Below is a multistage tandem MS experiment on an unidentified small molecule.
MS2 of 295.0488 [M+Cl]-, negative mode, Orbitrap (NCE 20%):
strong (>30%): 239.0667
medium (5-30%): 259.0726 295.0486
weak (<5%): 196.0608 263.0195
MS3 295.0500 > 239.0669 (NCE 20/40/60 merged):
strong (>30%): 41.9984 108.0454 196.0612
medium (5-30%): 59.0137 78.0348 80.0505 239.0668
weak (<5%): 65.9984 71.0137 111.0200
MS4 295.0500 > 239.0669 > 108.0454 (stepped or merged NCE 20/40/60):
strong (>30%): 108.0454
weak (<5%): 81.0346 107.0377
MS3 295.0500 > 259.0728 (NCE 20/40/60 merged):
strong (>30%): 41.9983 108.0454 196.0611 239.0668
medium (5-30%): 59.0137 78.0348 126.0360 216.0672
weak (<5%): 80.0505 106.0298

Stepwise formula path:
C10H13ClFN2O5- -(ClFH2)-> C10H11N2O5-
C10H13ClFN2O5- -(ClH)-> C10H12FN2O5-
{"formula": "C10H13FN2O5", "smiles": "CC1(F)C(O)C(CO)OC1n1ccc(=O)[nH]c1=O"}
